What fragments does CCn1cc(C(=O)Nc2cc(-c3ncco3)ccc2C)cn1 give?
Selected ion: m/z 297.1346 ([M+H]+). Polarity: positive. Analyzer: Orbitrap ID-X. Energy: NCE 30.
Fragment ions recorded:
m/z 123.0550 <100> 297.1350 <27> 97.0757 <21> 105.0696 <17> 201.0658 <5> 95.0236 <4>
